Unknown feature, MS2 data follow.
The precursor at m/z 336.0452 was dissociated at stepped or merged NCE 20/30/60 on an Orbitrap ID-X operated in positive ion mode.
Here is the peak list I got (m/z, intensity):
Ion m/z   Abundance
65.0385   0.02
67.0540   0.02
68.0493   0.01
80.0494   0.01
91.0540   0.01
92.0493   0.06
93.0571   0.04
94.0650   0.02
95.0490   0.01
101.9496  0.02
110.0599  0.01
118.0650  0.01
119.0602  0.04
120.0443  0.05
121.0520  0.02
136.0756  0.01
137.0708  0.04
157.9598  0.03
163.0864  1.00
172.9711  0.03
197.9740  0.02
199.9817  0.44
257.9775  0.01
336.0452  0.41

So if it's [M+H]+, the molecule itself is 336.0452 - 1.0073 = 335.0379 Da.
Elemental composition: C13H14BrN5O, -0.7 ppm, RDBE 9.
Peak-by-peak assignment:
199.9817 C6H7BrN3+, loss of C7H8N2O
163.0864 C9H11N2O+, loss of C4H4BrN3
137.0708 C7H9N2O+, loss of C6H6BrN3
120.0443 C7H6NO+, loss of C6H9BrN4
119.0602 C7H7N2+, loss of C6H8BrN3O
Assign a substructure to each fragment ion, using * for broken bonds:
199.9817 *CCNc1ncc(Br)cn1
163.0864 *CCn1cnc(C2CC2)cc1=O
137.0708 *n1cnc(C2CC2)cc1=O
Formula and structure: C13H14BrN5O; O=c1cc(C2CC2)ncn1CCNc1ncc(Br)cn1
